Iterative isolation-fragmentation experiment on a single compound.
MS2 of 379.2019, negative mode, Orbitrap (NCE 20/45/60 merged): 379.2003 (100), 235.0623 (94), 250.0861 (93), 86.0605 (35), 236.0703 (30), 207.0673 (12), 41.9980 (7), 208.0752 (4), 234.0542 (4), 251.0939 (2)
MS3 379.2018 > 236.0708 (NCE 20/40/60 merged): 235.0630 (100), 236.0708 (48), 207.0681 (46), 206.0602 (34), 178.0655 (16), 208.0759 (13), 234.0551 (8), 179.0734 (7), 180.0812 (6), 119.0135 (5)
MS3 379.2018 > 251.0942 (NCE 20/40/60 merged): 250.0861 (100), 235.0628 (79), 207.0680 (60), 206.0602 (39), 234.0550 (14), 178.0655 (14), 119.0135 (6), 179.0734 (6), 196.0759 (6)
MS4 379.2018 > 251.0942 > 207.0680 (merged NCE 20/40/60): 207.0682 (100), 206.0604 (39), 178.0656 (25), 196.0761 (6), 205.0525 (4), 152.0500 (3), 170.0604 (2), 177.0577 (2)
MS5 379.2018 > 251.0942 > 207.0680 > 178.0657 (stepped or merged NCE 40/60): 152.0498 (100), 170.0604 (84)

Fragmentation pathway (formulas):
C23H27N2O3- -(C7H14NO)-> C16H13NO2- -(C2H4O)-> C14H9NO- -(CHO)-> C13H8N-
Adduct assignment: [M-H]-
Identify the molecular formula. C23H28N2O3
Give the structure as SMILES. CCOc1ccc(C(CNC(=O)C(C)C)c2c[nH]c3ccccc23)cc1OC
